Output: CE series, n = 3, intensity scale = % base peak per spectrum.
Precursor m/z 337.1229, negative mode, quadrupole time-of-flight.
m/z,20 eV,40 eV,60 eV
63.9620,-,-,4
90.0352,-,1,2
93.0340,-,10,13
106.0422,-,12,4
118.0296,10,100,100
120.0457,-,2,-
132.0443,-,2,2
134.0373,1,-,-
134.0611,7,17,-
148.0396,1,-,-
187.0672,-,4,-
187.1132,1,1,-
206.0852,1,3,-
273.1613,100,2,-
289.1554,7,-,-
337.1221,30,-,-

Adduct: [M-H]-
Formula: C16H22N2O4S
Smiles: CC1(C)CC(NS(=O)(=O)Cc2noc3ccccc23)C(C)(C)O1
